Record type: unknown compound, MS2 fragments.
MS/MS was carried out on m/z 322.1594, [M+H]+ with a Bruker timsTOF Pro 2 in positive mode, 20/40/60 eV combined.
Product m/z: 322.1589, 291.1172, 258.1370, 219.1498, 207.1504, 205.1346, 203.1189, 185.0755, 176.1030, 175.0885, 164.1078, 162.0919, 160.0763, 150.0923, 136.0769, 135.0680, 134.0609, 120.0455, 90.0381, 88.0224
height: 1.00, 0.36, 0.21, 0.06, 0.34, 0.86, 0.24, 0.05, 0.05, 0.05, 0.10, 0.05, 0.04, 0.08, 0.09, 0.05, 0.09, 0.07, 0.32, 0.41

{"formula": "C16H23N3O2S", "smiles": "CCOc1ccccc1N1CCN(C(=O)C2CSCN2)CC1"}
